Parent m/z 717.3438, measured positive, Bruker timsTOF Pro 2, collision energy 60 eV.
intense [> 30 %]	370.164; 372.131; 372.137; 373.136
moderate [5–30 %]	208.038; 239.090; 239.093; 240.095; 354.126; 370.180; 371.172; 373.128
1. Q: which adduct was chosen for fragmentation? [2M+Na]+
2. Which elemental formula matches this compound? C17H25N5OS
3. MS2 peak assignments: 239.093 C13H11N4O+
4. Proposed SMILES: CSC1CCC(NC(=O)NC(c2nnc3ccccn23)C(C)C)C1
